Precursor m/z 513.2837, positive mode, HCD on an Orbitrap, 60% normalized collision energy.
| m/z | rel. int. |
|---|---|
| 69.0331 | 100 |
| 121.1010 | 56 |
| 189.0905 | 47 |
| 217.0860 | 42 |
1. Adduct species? [M+H-2H2O]+
2. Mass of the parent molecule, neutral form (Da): 548.2985
3. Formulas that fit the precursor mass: C25H43F6N2O2P (+1.7 ppm), C30H44O9 (-1.8 ppm), C27H36F4N8 (-4.3 ppm); 131 CHNOPSFCl formulas within 5 ppm
4. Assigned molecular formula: C30H44O9
5. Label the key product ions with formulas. 217.0860 C13H13O3+, 189.0905 C12H13O2+, 121.1010 C9H13+, 69.0331 C4H5O+
6. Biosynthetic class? Terpenoids > Triterpenoids
7. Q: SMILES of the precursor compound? CC(CC(=O)CC(C)(O)C1CC(=O)C2(C)C3=C(C(=O)C(O)C12C)C1(C)CCC(O)C(C)(C)C1CC3O)C(=O)O
8. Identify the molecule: 20-Hydroxylganoderic acid G
